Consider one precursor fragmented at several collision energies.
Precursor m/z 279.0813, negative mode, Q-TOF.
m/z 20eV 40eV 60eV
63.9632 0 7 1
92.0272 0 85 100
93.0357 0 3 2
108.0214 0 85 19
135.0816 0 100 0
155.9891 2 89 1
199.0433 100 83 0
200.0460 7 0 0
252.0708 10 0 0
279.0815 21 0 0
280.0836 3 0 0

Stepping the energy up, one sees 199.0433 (C9H11O3S-) lose its lead to 92.0272 (C6H4O-).
Precursor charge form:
[M-H]-
Can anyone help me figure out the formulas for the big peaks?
252.0708 C12H14NO3S-, 199.0433 C9H11O3S-, 135.0816 C9H11O-, 92.0272 C6H4O-
Formula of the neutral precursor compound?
C13H16N2O3S
SMILES:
CC(C)Oc1ccc(S(=O)(=O)NC2(C#N)CC2)cc1
